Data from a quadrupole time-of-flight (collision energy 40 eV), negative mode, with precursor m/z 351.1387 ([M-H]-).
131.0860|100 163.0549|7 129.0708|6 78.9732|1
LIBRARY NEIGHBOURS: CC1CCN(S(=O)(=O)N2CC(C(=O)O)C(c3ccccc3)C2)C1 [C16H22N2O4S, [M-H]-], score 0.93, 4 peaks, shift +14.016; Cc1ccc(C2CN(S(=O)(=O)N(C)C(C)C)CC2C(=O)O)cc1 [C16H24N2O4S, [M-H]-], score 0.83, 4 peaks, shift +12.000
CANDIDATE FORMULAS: C17H24N2O4S (+0.8 ppm), C12H24F4N2O3S (+4.5 ppm), C14H23ClF2N4O2 (-5.1 ppm), C16H27F2O2PS (+6.3 ppm), C17H25ClN4S (-8.1 ppm); 67 CHNOPSFCl formulas within 10 ppm
FORMULA: C17H24N2O4S
FRAGMENTS: 163.0549 C5H11N2O2S-, 131.0860 C10H11-, 129.0708 C10H9-
SMILES: C1(c2cccc(C)c2)CN(S(=O)(=O)N(C)CC2CC2)CC1C(=O)O
